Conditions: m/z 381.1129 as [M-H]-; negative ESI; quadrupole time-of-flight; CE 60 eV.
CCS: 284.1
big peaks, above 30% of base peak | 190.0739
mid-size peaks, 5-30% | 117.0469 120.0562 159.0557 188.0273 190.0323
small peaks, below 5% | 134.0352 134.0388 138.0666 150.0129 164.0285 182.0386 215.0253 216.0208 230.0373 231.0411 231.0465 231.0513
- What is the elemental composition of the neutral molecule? C18H18N6O2S
- Predicted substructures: amide, aniline nitrogen, benzene ring, thiazole, pyrimidine
- Compound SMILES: c1sc(NC(=O)c2cc(C)nc(NC)n2)nc1-c1ccc(NC(C)=O)cc1
